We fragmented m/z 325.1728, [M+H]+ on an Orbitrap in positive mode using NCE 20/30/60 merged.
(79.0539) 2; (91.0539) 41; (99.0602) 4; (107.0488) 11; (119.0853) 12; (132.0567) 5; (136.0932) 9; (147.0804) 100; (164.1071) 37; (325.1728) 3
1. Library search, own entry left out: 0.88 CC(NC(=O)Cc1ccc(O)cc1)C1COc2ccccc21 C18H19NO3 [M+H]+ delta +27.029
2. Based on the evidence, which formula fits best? C17H22F2N2O2
3. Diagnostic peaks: 91.0539 = benzyl/tropylium
4. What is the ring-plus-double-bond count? 7
5. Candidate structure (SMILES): O=C(NCC1CCOc2ccccc21)NC1CCC(F)(F)CC1
